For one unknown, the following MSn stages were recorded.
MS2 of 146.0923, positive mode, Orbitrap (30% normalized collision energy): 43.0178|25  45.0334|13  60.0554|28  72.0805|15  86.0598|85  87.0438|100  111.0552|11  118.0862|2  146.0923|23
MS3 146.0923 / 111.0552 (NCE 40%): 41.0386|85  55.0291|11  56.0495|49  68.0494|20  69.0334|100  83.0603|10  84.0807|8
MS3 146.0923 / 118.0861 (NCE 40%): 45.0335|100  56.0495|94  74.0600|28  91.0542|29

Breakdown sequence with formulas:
C5H12N3O2+, minus H5NO gives C5H7N2O+
C5H12N3O2+, minus N2 gives C5H12NO2+
1. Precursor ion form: [M+H]+
2. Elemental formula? C5H11N3O2
3. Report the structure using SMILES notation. NC(N)=NCCCC(=O)O
4. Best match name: 4-Guanidinobutyric acid
5. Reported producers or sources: Arctium lappa
